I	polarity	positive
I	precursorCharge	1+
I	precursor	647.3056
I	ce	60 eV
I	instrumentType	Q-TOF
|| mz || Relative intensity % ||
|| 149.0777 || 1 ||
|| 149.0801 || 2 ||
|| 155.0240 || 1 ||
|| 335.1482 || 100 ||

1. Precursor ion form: [2M+Na]+
2. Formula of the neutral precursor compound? C17H20N4O2
3. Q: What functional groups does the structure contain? amide; benzene ring; furan
4. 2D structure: CCc1oc2ccccc2c1CC(=O)NCCc1ncn(C)n1
